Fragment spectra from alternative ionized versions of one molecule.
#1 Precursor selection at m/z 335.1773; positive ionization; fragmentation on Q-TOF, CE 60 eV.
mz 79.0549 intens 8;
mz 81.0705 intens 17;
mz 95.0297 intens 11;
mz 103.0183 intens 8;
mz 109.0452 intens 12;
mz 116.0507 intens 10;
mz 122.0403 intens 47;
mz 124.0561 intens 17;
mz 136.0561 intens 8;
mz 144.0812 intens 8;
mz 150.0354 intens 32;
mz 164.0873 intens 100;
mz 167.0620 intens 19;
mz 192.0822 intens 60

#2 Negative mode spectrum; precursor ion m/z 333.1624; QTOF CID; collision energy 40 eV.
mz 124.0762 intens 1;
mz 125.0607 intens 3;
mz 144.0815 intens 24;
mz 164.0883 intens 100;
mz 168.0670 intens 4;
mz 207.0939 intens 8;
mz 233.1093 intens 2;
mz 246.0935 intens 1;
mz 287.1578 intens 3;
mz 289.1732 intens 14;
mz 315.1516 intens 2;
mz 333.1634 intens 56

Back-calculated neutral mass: 334.1700 from 335.1773 as [M+H]+; 334.1697 from 333.1624 as [M-H]-.
{"formula": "C18H23FN2O3", "fragments": "from the [M+H]+ precursor, 192.0822 C11H11FNO+; 167.0620 C8H8FN2O+; 164.0873 C10H11FN+; 150.0354 C8H5FNO+; 122.0403 C7H5FN+", "smiles": "O=C(NC1CCC(C(=O)O)CC1)c1ccc(N2CCCC2)c(F)c1"}
